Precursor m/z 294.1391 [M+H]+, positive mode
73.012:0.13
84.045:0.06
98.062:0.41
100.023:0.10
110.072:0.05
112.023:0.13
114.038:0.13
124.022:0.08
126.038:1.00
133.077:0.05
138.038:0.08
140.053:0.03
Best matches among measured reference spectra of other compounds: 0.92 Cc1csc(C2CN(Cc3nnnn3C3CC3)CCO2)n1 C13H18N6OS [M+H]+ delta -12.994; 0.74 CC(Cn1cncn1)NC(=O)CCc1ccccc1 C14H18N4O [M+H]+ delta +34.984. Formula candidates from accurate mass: C13H19N5OS (+2.7 ppm), C14H20N3O2P (+8.6 ppm), C10H23N5OS2 (-8.8 ppm), C17H21ClFN (-9.7 ppm); 22 CHNOPSFCl formulas within 10 ppm. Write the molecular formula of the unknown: C13H19N5OS. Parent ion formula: C13H20N5OS+. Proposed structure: Cc1csc(C2CN(Cc3nnc(C)n3C)CCO2)n1. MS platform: Bruker timsTOF Pro 2. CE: 60 eV. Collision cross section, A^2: 163.2.
